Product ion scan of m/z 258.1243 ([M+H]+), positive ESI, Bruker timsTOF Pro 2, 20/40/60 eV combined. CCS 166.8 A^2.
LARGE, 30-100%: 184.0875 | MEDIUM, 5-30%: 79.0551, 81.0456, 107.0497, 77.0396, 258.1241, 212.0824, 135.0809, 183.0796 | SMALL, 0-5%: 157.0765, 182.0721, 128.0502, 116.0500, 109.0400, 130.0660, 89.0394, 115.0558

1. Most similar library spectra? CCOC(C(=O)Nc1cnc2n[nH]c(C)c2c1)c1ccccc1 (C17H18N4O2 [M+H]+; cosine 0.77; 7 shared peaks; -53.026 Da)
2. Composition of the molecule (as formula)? C14H15N3O2
3. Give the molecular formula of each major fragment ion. 184.0875 C11H10N3+, 107.0497 C7H7O+, 81.0456 C4H5N2+, 79.0551 C6H7+, 77.0396 C6H5+
4. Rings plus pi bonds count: 9
5. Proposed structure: c1(C(OCC)C(=O)Nc2cnccn2)ccccc1
6. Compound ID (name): 2-ethoxy-2-phenyl-N-(pyrazin-2-yl)acetamide
